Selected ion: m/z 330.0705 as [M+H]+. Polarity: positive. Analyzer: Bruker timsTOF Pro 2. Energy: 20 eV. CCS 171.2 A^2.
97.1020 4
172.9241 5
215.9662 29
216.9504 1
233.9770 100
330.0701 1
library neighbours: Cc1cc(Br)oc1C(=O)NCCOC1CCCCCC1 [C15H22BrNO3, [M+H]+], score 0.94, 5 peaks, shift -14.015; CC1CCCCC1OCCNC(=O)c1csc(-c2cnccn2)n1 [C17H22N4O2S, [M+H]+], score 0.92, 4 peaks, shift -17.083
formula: C14H20BrNO3
precursor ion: C14H21BrNO3+
fragments: 233.9770 C7H9BrNO3+, 215.9662 C7H7BrNO2+, 172.9241 C5H2BrO2+, 97.1020 C7H13+
smiles: c1(C(=O)NCCOC2CCCCC2C)ccc(Br)o1
